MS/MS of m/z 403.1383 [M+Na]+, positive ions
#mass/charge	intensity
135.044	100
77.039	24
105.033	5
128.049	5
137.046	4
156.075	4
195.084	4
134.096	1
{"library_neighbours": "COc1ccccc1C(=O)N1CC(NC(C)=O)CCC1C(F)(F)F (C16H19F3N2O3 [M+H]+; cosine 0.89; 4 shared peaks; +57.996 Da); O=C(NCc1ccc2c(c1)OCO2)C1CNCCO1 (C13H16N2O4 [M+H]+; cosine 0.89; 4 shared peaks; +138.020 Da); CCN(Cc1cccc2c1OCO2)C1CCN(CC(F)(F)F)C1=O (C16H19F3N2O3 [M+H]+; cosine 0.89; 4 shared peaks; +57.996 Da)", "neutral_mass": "380.1485", "formula": "C20H20N4O4", "fragments": "135.044 C8H7O2+, 105.033 C7H5O+, 77.039 C6H5+", "smiles": "CCN(Cc1ccc2c(c1)OCO2)C(=O)CCc1nc(-c2ccccn2)no1", "instrument": "Bruker timsTOF Pro 2", "collision_energy": "60 eV", "ccs": "178.9"}
